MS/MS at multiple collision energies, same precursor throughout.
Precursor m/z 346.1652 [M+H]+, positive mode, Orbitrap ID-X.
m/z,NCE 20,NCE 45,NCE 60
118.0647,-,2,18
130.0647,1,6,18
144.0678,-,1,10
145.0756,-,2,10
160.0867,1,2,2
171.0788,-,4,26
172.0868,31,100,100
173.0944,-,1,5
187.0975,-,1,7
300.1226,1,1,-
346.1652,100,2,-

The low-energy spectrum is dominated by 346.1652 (C20H20N5O+), the high-energy spectrum by 172.0868 (C10H10N3+).
Q: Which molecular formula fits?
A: C20H19N5O
Q: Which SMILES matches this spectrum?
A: c12ccccc1n(CC(=O)NCc1ccc(-c3ccnn3C)nc1)cc2
